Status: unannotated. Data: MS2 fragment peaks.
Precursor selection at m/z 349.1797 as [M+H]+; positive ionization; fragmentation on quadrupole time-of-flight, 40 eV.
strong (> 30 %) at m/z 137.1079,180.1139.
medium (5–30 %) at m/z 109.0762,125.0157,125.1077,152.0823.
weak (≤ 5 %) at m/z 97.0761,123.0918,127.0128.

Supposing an [M+H]+ ion, M works out to 349.1797 - 1.0073 = 348.1724 Da.
Within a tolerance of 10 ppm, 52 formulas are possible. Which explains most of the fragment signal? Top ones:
C14H26FN4O3P -0.7 ppm, 99%
C13H22F2N6O3 +0.8 ppm, 100%
C18H25ClN4O +2.1 ppm, 99%
C17H25N4O2P +2.6 ppm, 99%
C11H22ClFN10 +6.5 ppm, 99%
C18H25ClN4O and C13H22F2N6O3 explain the fragments about equally well. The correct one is C18H25ClN4O (+2.1 ppm, RDBE 8).
Given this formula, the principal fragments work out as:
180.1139 C9H14N3O+, loss of C9H12ClN
152.0823 C7H10N3O+, loss of C11H16ClN
137.1079 C8H13N2+, loss of C10H13ClN2O
125.1077 C7H13N2+, loss of C11H13ClN2O
125.0157 C7H6Cl+, loss of C11H20N4O; chlorobenzyl
109.0762 C6H9N2+, loss of C12H17ClN2O
97.0761 C5H9N2+, loss of C13H17ClN2O
Q: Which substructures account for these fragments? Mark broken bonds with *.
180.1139 *C(=O)NCc1c(C)nn(CC)c1C
152.0823 *C(=O)NCc1c(C)nn(*)c1C
137.1079 *Cc1c(C)nn(CC)c1C
125.1077 *c1c(C)nn(CC)c1C
Best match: CCN(Cc1cccc(Cl)c1)C(=O)NCc1c(C)nn(CC)c1C [C18H25ClN4O]
